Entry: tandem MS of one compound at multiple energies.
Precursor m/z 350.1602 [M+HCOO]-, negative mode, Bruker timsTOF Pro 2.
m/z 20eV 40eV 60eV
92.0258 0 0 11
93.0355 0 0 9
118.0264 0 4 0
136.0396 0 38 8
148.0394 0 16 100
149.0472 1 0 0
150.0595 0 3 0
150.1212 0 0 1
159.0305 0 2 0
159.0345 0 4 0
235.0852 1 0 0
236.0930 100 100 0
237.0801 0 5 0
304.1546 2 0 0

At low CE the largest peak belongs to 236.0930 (C12H14NO4-); by high CE, 148.0394 (C8H6NO2-) is largest.
{"formula": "C17H23NO4", "smiles": "C(C)(C)=CCOc1cccc(C(=O)NCC2(O)CCOC2)c1"}
